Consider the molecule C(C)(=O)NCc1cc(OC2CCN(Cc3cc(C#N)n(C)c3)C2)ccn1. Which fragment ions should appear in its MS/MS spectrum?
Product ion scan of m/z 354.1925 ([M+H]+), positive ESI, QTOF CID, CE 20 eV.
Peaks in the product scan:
strong (>30%): 119.0610 188.1188 354.1935
medium (5-30%): 167.0825 285.1352
Ion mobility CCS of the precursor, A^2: 184.3
